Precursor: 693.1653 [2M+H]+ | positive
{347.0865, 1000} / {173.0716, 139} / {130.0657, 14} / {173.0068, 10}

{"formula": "C17H15FN2O3S", "smiles": "Cc1cc(F)ccc1S(=O)(=O)NCc1cc(=O)[nH]c2ccccc12", "instrument": "Bruker timsTOF Pro 2", "collision_energy": "20/40/60 eV combined", "ccs": "245.5"}
